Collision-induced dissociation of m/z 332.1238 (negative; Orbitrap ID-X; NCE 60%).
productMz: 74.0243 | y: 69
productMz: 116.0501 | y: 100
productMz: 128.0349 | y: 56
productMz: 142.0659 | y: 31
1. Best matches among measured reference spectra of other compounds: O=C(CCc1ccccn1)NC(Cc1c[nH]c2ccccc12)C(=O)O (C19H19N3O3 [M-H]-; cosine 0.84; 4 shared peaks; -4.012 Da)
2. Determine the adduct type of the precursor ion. [M-H]-
3. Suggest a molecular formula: C16H19N3O5
4. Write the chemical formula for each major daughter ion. 128.0349 C5H6NO3-; 116.0501 C8H6N-; 74.0243 C2H4NO2-
5. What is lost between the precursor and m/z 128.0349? C11H12N2O2
6. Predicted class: Organic acids and derivatives > Carboxylic acids and derivatives > Amino acids, peptides, and analogues
7. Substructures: carboxylic acid; amide; primary amine; benzene ring; indole
8. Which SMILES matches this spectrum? NC(CCC(=O)NC(Cc1c[nH]c2ccccc12)C(=O)O)C(=O)O
9. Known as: Bestim
